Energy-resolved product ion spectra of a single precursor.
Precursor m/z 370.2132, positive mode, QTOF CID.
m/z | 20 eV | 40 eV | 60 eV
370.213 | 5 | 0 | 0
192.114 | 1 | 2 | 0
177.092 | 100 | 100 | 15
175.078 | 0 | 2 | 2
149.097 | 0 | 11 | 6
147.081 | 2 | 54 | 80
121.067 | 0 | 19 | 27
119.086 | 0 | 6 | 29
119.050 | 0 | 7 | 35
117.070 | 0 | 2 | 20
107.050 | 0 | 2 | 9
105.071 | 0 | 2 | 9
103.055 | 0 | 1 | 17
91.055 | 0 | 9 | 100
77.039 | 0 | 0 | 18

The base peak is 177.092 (C11H13O2+) when the collision energy is low and 91.055 (C7H7+) when it is high.
1. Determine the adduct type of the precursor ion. [M+H]+
2. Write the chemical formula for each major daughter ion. 177.092 C11H13O2+, 149.097 C10H13O+, 147.081 C10H11O+, 121.067 C8H9O+, 119.086 C9H11+, 119.050 C8H7O+, 117.070 C9H9+, 103.055 C8H7+
3. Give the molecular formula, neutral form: C21H27N3O3
4. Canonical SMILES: COc1cc2c(cc1CNCc1ccnc(N3CCOCC3)c1)OC(C)C2
5. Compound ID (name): [(5-methoxy-2-methyl-2,3-dihydro-1-benzofuran-6-yl)methyl]({[2-(morpholin-4-yl)pyridin-4-yl]methyl})amine
